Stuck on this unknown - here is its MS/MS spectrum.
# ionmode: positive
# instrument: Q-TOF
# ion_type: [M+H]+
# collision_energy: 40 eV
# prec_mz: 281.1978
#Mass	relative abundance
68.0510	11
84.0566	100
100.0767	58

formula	C14H24N4O2
smiles	c1nnc(C2CC(OC)CN2C(=O)C(CC)CC)n1C
name	2-ethyl-1-[(2S,4R)-4-methoxy-2-(4-methyl-4H-1,2,4-triazol-3-yl)pyrrolidin-1-yl]butan-1-one
